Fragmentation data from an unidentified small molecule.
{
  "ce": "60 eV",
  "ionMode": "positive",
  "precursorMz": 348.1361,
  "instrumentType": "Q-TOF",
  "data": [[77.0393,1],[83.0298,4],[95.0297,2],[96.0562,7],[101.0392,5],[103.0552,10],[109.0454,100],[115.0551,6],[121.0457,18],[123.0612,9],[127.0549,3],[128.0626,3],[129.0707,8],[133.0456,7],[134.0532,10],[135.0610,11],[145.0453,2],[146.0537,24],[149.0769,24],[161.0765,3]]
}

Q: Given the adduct [M+H]+, what is the neutral mass? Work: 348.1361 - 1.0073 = 347.1288 Da.
Candidates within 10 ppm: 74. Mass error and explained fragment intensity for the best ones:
C18H14FN7 -1.9 ppm, 100%
C17H18FN3O4 +2.0 ppm, 100%
C15H15F2N7O -5.2 ppm, 100%
Fragment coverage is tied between C17H18FN3O4 and C18H14FN7; the assignment is C17H18FN3O4 (+2.0 ppm, RDBE 10).
Identify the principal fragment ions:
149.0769 C10H10F+, loss of C7H9N3O4
135.0610 C9H8F+, loss of C8H11N3O4
134.0532 C9H7F+, loss of C8H12N3O4
121.0457 C8H6F+, loss of C9H13N3O4
109.0454 C7H6F+, loss of C10H13N3O4; fluorobenzyl
Confirmed: O=C(O)Cn1ccc(NC(=O)C2(c3cccc(F)c3)CCOCC2)n1 (C17H18FN3O4).
